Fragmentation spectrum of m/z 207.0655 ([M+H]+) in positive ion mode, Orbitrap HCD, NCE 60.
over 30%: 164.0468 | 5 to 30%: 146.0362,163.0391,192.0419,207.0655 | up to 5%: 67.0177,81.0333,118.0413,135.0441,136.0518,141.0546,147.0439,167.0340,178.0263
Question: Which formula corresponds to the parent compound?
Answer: C11H10O4
Question: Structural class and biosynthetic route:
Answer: Polyketides > Chromanes > Chromones
Question: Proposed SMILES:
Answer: COc1cc(O)c2c(=O)cc(C)oc2c1
Question: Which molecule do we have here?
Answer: Eugenin
Question: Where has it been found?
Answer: Syzygium aromaticum, Harrisonia perforata, Baeckea frutescens, Syzygium cumini
